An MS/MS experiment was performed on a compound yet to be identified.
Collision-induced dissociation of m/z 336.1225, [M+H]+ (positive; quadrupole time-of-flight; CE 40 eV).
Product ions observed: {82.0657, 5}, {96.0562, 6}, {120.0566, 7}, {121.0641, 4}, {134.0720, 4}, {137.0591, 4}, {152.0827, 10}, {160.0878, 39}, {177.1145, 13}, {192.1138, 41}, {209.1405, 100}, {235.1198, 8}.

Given [M+H]+, one obtains M = 336.1225 - 1.0073 = 335.1152 Da.
Of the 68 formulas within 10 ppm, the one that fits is C15H18ClN5O2 (+1.0 ppm, RDBE 9).
Candidate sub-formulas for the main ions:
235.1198 C11H15N4O2+, loss of C4H4ClN
209.1405 C10H17N4O+, loss of C5H2ClNO
192.1138 C10H14N3O+, loss of C5H5ClN2O
160.0878 C9H10N3+, loss of C6H9ClN2O2
152.0827 C7H10N3O+, loss of C8H9ClN2O
134.0720 C7H8N3+, loss of C8H11ClN2O2
96.0562 C4H6N3+, loss of C11H13ClN2O2
82.0657 C5H8N+, loss of C10H11ClN4O2
Cleaved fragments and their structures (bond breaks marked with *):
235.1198 *C(=O)NCC1CC(OC)CN1c1ccncn1
209.1405 *NCC1CC(OC)CN1c1ccncn1
192.1138 *CC1CC(OC)CN1c1ccncn1
160.0878 *CC1CC(*)CN1c1ccncn1
Identified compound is 4-chloro-N-{[(2R,4R)-4-methoxy-1-(pyrimidin-4-yl)pyrrolidin-2-yl]methyl}-1H-pyrrole-2-carboxamide; C15H18ClN5O2; COC1CC(CNC(=O)c2cc(Cl)c[nH]2)N(c2ccncn2)C1
